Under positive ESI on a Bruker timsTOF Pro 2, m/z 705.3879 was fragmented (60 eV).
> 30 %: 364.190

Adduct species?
[2M+Na]+
MolecularFormula:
C21H27NO3
